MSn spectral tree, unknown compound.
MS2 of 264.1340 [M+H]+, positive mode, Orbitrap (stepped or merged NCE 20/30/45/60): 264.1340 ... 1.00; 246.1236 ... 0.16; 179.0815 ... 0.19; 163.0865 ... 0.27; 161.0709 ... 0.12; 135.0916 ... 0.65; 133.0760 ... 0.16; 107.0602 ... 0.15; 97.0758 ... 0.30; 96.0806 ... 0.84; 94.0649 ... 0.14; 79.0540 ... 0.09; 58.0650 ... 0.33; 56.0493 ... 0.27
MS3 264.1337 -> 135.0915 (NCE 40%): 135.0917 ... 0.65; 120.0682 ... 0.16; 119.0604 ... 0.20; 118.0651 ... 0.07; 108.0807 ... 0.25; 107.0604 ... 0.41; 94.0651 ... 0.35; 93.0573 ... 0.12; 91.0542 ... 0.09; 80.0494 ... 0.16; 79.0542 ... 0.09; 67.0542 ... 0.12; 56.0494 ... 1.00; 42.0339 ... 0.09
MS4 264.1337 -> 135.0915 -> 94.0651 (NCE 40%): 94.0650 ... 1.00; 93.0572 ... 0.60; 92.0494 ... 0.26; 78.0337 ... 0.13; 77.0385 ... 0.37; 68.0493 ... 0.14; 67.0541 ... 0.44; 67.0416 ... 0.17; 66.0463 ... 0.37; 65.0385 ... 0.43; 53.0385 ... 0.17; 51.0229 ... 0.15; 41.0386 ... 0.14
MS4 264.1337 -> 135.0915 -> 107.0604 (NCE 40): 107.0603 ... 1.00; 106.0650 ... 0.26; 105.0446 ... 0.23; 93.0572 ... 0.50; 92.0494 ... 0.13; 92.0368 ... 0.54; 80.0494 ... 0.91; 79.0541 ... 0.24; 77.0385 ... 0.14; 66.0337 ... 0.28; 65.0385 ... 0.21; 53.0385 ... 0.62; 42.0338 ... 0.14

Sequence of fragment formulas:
C13H18N3O3+ -(C5H7NO3)-> C8H11N2+ -(C2H3N)-> C6H8N+
C13H18N3O3+ -(C5H7NO3)-> C8H11N2+ -(C2H4)-> C6H7N2+
Give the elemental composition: C13H17N3O3. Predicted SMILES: Cc1c(C2C(C(=O)O)CC(=O)N2C2CC2)cnn1C.
